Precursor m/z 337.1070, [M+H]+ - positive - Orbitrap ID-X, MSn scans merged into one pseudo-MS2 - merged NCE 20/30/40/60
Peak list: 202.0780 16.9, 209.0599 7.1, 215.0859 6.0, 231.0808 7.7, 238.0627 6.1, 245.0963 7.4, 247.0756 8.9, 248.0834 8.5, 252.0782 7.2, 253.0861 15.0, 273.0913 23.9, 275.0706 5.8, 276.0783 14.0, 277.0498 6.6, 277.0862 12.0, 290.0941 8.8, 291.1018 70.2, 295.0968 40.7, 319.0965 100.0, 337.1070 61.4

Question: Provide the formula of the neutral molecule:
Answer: C20H16O5
Question: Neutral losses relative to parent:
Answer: H2O (water) to 319.0965
Question: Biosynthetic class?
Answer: Polyketides > Polycyclic aromatic polyketides > Angucyclines
Question: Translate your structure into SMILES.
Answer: COc1cccc2c1C(=O)c1ccc3c(c1C2=O)C(=O)CC(C)(O)C3
Question: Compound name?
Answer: 8-O-methyltetrangomycin
Question: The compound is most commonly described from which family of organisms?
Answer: Streptomycetaceae
